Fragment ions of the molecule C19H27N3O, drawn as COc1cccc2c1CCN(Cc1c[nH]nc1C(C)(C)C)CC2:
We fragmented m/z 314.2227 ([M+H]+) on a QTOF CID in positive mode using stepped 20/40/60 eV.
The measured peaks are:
|ProductMz|Height %|
|:-:|:-:|
|95.0610|16|
|119.0858|5|
|122.0842|49|
|137.1078|100|
|149.0961|15|
|161.0962|6|
|178.1232|93|
|314.2233|9|
